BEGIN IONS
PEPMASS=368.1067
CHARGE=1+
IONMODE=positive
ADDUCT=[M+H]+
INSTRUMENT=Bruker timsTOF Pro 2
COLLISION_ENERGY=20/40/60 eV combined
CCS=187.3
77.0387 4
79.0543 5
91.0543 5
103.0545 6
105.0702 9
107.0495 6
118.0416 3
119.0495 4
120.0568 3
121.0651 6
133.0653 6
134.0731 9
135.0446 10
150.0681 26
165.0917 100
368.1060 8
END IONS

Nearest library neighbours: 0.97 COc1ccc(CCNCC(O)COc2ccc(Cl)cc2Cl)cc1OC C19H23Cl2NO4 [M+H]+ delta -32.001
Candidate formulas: C18H19ClFNO4 (+2.1 ppm), C14H18ClN7OS (+3.3 ppm), C16H15F2N3O5 (+3.9 ppm), C12H25F3NO2PS2 (-6.0 ppm), C16H19Cl2N5O (+7.5 ppm); 118 CHNOPSFCl formulas within 10 ppm
MolecularFormula: C18H19ClFNO4
Ion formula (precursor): C18H20ClFNO4+
IHD? 9
SMILES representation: c1cc(OCC(=O)NCCc2ccc(OC)c(OC)c2)cc(Cl)c1F
Identify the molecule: 2-(3-chloro-4-fluorophenoxy)-N-[2-(3,4-dimethoxyphenyl)ethyl]acetamide
